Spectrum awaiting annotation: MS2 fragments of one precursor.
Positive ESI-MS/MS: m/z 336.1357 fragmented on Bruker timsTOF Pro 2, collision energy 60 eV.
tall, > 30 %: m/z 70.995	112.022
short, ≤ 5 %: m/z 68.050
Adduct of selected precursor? [M+H]+. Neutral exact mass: 335.1279. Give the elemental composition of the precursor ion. C14H21F3N3OS+. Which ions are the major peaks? 112.022 C5H6NS+. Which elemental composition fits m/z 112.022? C5H6NS+. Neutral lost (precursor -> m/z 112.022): C9H15F3N2O. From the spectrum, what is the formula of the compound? C14H20F3N3OS. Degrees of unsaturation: 5. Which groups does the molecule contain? amide, tertiary amine, piperidine, thiazole, trifluoromethyl. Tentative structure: Cc1ncc(CN2CCC(NC(=O)CC(F)(F)F)C(C)C2)s1.
